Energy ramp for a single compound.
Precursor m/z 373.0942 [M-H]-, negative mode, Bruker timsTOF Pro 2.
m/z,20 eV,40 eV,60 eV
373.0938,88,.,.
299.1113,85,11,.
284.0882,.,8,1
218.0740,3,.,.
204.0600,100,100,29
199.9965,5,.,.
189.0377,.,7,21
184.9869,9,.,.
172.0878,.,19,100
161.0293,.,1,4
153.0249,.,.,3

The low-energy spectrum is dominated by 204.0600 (C10H10N3S-), the high-energy spectrum by 172.0878 (C10H10N3-).
FRAGMENTS: 204.0600 C10H10N3S-; 172.0878 C10H10N3-
FORMULA: C18H16F2N4OS
SMILES: Cc1cccc(-c2nnc(SCC(=O)Nc3ccc(F)c(F)c3)n2C)c1
